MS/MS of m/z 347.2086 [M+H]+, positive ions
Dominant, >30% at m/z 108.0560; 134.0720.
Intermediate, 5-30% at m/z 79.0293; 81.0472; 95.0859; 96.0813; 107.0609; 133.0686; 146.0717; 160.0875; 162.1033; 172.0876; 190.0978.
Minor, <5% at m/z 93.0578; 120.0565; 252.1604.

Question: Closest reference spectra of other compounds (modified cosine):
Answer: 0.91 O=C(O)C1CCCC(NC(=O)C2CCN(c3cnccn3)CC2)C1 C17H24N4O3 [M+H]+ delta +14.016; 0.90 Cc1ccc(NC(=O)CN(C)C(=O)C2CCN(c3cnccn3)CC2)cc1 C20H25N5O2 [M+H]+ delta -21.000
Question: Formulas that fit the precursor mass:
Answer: C13H29F3N4OS (-0.3 ppm), C18H26N4O3 (+2.4 ppm), C15H30N4O3S (-7.3 ppm); 26 CHNOPSFCl formulas within 10 ppm
Question: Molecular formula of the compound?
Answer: C18H26N4O3
Question: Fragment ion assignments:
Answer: 172.0876 C10H10N3+, 162.1033 C9H12N3+, 160.0875 C9H10N3+, 134.0720 C7H8N3+, 108.0560 C5H6N3+, 107.0609 C6H7N2+, 96.0813 C6H10N+, 79.0293 C4H3N2+
Question: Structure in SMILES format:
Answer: c1nccnc1N1CCC(C(=O)N2CCCC(CCC(=O)O)C2)CC1
Question: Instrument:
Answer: Bruker timsTOF Pro 2
Question: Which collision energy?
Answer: 60 eV
Question: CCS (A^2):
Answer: 175.2
